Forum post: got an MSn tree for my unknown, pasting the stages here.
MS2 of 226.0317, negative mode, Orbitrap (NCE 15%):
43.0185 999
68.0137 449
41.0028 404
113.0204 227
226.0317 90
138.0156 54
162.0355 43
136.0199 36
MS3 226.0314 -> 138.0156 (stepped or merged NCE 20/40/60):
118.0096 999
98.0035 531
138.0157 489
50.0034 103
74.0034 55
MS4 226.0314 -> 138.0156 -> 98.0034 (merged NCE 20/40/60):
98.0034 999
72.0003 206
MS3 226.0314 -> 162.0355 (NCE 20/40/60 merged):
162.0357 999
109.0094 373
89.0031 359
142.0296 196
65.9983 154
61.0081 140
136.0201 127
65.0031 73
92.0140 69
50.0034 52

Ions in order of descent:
C10H6F2NO3- -(C3H4O3)-> C7H2F2N- -(F2H2)-> C7N-
C10H6F2NO3- -(CHFO2)-> C9H5FNO-
ADDUCT	[M-H]-
FORMULA	C10H7F2NO3
SMILES	c1c(F)ccc(F)c1C1=NOC(C(=O)O)C1
